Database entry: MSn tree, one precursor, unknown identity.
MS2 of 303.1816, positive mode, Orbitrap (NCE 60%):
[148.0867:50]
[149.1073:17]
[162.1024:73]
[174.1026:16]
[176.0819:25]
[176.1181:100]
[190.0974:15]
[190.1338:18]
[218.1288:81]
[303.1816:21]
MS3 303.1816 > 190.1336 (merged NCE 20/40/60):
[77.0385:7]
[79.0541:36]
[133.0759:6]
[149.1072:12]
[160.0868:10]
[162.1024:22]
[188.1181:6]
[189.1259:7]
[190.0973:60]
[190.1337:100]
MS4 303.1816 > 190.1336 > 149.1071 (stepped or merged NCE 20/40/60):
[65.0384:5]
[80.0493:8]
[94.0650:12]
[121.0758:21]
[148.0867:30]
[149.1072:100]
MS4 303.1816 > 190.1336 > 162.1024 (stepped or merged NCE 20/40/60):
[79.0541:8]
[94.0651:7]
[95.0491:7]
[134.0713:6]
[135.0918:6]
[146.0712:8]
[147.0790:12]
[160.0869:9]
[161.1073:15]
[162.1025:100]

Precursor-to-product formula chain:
C16H23N4O2+ -(C5H7NO2)-> C11H16N3+ -(C2H3N)-> C9H13N2+
C16H23N4O2+ -(C5H7NO2)-> C11H16N3+ -(C2H4)-> C9H12N3+
Question: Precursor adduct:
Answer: [M+H]+
Question: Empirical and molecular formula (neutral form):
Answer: C16H22N4O2
Question: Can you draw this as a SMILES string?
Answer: O=C(NC1CC1)C1CN(c2ncnc3c2CCCC3)CCO1
